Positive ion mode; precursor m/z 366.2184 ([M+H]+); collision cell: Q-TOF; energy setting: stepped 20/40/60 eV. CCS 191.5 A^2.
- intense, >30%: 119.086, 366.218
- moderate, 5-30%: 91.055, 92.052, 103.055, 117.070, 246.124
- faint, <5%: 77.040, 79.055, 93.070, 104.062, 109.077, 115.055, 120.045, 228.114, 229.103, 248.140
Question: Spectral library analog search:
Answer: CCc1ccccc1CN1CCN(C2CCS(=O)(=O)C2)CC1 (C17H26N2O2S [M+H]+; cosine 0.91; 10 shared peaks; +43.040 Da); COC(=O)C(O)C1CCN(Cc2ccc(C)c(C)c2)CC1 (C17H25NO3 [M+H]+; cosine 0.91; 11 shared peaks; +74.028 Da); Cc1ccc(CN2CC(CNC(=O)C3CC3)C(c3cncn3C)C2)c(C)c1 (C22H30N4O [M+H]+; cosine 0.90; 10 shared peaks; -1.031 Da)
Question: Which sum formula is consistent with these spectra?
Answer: C22H27N3O2
Question: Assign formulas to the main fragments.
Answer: 246.124 C13H16N3O2+; 119.086 C9H11+; 117.070 C9H9+; 103.055 C8H7+; 91.055 C7H7+
Question: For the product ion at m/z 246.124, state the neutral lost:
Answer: C9H12
Question: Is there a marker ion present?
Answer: 91.055 = benzyl/tropylium, 77.040 = phenyl
Question: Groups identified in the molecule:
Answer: amide, tertiary amine, benzene ring, pyridine, morpholine, pyrrolidine
Question: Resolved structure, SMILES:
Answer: C(=O)(c1ncccc1C)N1CCOC2CN(Cc3ccccc3CC)CC21
